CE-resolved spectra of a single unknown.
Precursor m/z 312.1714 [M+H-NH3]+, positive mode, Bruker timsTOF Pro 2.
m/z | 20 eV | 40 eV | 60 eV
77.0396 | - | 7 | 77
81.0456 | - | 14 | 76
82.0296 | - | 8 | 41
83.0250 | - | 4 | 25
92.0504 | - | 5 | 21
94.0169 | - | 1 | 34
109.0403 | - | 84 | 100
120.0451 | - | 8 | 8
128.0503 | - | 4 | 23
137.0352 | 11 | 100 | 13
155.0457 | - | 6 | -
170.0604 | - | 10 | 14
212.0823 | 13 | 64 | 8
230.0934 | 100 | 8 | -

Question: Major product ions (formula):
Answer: 212.0823 C12H10N3O+, 128.0503 C9H6N+, 109.0403 C5H5N2O+, 92.0504 C6H6N+, 83.0250 C3H3N2O+, 82.0296 C4H4NO+, 81.0456 C4H5N2+, 77.0396 C6H5+
Question: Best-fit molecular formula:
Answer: C18H24N4O2
Question: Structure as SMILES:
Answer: CN(C(=O)NCc1cn(C)nc1-c1ccccc1)C1CCOCC1
Question: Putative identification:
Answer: 1-methyl-3-[(1-methyl-3-phenyl-1H-pyrazol-4-yl)methyl]-1-(oxan-4-yl)urea
